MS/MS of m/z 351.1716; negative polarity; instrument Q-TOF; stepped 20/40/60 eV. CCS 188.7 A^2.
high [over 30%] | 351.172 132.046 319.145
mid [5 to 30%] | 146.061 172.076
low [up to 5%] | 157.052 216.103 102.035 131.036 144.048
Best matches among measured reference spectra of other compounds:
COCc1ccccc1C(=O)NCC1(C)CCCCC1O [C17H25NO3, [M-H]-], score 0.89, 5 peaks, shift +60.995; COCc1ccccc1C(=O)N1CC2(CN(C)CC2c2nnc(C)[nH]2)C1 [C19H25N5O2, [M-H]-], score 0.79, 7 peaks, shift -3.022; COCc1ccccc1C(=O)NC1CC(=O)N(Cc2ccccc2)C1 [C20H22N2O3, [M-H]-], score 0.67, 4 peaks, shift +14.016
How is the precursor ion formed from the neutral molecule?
[M-H]-
Suggest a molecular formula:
C21H24N2O3
Substructure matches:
amide, lactam, methoxy, benzene ring
Resolved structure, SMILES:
COCc1ccccc1C(=O)NCC1CC(=O)N(C)C1c1ccccc1
